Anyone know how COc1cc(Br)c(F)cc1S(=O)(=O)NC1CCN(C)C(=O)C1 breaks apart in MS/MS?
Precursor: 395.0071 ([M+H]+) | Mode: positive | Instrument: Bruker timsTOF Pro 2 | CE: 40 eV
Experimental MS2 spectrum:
#peak_mz,INTENSITY
84.066,7
84.082,19
85.078,6
96.038,30
111.092,8
112.076,100
174.939,6
218.948,11
Collision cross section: 178.5
